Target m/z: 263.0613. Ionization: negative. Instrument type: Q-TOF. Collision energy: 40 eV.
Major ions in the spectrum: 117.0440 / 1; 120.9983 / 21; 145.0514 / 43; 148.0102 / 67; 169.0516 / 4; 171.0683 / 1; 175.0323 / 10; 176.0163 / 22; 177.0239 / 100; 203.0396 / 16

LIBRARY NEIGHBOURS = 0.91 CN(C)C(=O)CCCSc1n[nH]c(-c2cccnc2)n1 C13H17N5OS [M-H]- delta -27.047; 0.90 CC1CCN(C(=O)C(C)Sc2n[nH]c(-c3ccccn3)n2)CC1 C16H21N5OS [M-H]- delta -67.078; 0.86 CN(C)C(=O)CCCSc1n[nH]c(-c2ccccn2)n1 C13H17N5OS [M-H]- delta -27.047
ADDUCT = [M-H]-
NEUTRAL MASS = 264.0681
FORMULA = C11H12N4O2S
FRAGMENTS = 203.0396 C9H7N4S-, 177.0239 C7H5N4S-, 145.0514 C7H5N4-
GROUPS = ester, methoxy, thioether, pyridine
NAME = methyl 2-{[5-(pyridin-3-yl)-1H-1,2,4-triazol-3-yl]sulfanyl}propanoate
SMILES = c1(-c2nc(SC(C)C(=O)OC)n[nH]2)cccnc1
